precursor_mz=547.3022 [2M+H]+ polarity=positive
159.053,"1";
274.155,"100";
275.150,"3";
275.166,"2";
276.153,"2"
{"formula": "C15H19N3O2", "instrument": "Bruker timsTOF Pro 2", "collision_energy": "20 eV", "ccs": "233.1"}
